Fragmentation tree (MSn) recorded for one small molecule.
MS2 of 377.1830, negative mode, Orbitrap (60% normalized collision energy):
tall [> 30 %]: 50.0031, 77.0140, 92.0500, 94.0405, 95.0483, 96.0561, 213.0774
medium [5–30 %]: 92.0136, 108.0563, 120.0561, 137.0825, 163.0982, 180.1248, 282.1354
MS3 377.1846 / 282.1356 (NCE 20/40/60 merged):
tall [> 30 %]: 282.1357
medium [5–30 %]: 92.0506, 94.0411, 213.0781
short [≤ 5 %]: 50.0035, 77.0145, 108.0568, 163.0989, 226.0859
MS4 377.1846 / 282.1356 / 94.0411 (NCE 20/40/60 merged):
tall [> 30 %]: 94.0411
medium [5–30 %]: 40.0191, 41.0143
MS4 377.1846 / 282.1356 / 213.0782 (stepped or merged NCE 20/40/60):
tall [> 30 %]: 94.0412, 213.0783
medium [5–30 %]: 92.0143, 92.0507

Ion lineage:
C19H21N8O-, minus C4H5N3 gives C15H16N5O-, minus C11H12N2O gives C4H4N3-
C19H21N8O-, minus C4H5N3 gives C15H16N5O-, minus C4H7N gives C11H9N4O-
Determine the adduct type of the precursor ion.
[M-H]-
Q: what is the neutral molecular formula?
C19H22N8O
Annotation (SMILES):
Cc1nc(CN2CCN(c3ccc(C(=O)Nc4ccccc4)nn3)CC2)n[nH]1
